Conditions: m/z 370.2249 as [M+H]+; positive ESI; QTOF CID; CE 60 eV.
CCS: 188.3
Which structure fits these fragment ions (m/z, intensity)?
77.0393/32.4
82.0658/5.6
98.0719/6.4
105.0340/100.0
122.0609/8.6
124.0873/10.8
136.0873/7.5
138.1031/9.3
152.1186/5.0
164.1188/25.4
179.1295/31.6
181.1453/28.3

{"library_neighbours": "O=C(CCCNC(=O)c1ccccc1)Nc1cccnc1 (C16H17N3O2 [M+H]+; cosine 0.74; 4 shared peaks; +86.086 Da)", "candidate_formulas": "C14H29F2N5O4 (-3.1 ppm), C20H27N5O2 (+3.1 ppm), C12H31N7O4S (+4.9 ppm), C17H28F5N3 (-7.4 ppm); 34 CHNOPSFCl formulas within 10 ppm", "formula": "C20H27N5O2", "precursor_ion": "C20H28N5O2+", "diagnostic_ions": "105.0340 = benzoyl, 77.0393 = phenyl", "smiles": "CCc1nc(C2CCN(C(=O)CC(C)NC(=O)c3ccccc3)CC2)n[nH]1"}
